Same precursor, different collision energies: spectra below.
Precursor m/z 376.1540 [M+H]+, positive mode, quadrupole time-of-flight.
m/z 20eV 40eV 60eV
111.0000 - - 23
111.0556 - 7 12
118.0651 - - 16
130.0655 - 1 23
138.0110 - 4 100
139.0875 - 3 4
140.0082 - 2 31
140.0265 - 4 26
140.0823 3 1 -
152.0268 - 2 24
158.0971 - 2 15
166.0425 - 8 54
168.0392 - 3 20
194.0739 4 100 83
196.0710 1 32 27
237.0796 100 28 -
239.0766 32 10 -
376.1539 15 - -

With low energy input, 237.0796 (C12H14ClN2O+) is the prominent product ion; with high energy input, 138.0110 (C7H5ClN+) is.
1. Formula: C18H22ClN5O2
2. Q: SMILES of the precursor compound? Cc1noc(C2CN(C(=O)NC3CCCN(c4ccccc4Cl)C3)C2)n1
